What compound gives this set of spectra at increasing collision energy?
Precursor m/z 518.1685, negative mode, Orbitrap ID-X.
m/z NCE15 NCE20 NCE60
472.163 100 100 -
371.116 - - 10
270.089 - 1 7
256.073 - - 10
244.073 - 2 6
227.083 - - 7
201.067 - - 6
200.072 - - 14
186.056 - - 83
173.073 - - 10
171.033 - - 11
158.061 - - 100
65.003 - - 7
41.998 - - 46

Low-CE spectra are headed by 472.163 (C25H22N5O5-); high-CE spectra are headed by 158.061 (C10H8NO-).
{"adduct": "[M+HCOO]-", "fragments": "472.163 C25H22N5O5-, 256.073 C13H10N3O3-, 186.056 C11H8NO2-, 173.073 C10H9N2O-, 171.033 C10H5NO2-, 158.061 C10H8NO-, 41.998 CNO-", "formula": "C25H23N5O5", "smiles": "Cc1cc(-c2cc(C(=O)NCc3cccc(C4(C)NC(=O)NC4=O)c3)c3c(C)noc3n2)c(C)o1"}
